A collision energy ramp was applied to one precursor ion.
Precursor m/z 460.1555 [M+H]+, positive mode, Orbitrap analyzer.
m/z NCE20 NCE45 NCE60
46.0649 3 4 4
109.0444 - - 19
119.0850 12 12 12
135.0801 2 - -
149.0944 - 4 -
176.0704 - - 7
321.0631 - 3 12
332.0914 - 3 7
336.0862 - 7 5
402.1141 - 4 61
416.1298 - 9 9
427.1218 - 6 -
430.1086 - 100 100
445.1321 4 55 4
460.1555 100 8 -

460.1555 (C27H23FNO5+) dominates at low energy and 430.1086 (C25H17FNO5+) at high energy.
{"fragments": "445.1321 C26H20FNO5+, 430.1086 C25H17FNO5+, 402.1141 C24H17FNO4+, 321.0631 C18H11NO5+, 109.0444 C7H6F+", "formula": "C27H22FNO5", "smiles": "COc1ccc2c(Cc3ccccc3F)c3n(c(=O)c2c1OC)CCc1cc2c(cc1-3)OCO2", "name": "KRN5"}
